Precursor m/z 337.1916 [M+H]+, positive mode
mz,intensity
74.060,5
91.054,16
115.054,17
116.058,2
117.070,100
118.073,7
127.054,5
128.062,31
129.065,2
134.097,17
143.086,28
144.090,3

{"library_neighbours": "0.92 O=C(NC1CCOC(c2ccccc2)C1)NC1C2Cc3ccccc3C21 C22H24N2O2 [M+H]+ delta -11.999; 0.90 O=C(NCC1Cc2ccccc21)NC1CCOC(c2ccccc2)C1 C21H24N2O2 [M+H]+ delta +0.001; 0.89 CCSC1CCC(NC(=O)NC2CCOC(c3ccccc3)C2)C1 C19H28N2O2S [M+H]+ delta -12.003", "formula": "C21H24N2O2", "precursor_ion": "C21H25N2O2+", "smiles": "O=C(NC1CCOC(c2ccccc2)C1)NC1CC1c1ccccc1", "instrument": "Bruker timsTOF Pro 2", "collision_energy": "40 eV", "ccs": "185.7"}
